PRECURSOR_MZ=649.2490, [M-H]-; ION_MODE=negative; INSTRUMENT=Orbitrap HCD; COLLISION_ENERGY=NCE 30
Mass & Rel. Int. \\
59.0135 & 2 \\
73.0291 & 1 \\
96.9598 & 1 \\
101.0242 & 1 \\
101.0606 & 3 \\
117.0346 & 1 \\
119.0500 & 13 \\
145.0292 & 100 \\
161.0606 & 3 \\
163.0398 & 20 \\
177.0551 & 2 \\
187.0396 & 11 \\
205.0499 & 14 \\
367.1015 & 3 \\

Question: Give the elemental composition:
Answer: C32H42O14
Question: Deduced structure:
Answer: CC(=O)OCC1(O)CCC2C(COC3OC(CO)C(O)C(O)C3OC(=O)C=Cc3ccc(O)cc3)=COC(OC(=O)CC(C)C)C21
